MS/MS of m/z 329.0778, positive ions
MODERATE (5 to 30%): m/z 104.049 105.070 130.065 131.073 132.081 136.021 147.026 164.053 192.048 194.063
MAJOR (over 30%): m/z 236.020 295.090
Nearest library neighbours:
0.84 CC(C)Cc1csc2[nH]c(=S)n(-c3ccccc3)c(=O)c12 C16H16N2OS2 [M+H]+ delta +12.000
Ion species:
[M+H]+
Possible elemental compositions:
C17H16N2OS2 (+0.4 ppm), C12H8F4N6O (+2.9 ppm), C11H19Cl2FN4S (+4.2 ppm); 43 CHNOPSFCl formulas within 5 ppm
Chemical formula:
C17H16N2OS2
Structure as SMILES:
CC1CCc2sc3nc(S)n(-c4ccccc4)c(=O)c3c2C1
Instrument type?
Orbitrap ID-X
Which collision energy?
60% (normalized)
